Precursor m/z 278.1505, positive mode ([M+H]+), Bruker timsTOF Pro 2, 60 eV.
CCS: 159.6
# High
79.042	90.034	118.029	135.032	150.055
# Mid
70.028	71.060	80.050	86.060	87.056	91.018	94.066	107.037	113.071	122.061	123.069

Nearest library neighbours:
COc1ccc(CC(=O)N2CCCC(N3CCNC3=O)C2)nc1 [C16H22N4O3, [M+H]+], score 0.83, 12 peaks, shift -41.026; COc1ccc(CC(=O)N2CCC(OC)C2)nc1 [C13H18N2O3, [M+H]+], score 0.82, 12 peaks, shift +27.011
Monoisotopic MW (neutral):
277.1426
Which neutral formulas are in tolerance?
C14H19N3O3 (+2.1 ppm), C12H24NO4P (-3.9 ppm), C9H20ClN7O (+5.2 ppm); 11 CHNOPSFCl formulas within 10 ppm
Which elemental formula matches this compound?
C14H19N3O3
Formula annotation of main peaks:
150.055 C8H8NO2+, 135.032 C7H5NO2+, 118.029 C7H4NO+, 113.071 C5H9N2O+, 107.037 C6H5NO+, 90.034 C6H4N+, 87.056 C3H7N2O+, 79.042 C5H5N+
Number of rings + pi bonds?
7
Can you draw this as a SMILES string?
COc1cc(CC(=O)N2CCNC(=O)CC2C)ccn1
Name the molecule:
1-[2-(2-methoxypyridin-4-yl)acetyl]-7-methyl-1,4-diazepan-5-one
